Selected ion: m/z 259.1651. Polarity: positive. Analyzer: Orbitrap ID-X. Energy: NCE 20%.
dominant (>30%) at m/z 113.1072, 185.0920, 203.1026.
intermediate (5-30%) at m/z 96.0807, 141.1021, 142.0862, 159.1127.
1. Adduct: [M+H]+
2. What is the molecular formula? C12H22N2O4
3. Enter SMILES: CC(C)(C)OC(=O)N1CCC(C(N)C(=O)O)CC1
